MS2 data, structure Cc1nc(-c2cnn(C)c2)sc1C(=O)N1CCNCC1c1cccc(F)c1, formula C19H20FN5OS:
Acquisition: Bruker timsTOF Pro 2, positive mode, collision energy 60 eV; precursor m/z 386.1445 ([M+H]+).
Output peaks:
Major (30-100%): m/z 125.0172
Moderate (5-30%): m/z 108.0561 178.0434 180.0592 109.0451 139.0328 206.0386 112.0217
Collision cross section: 193.6
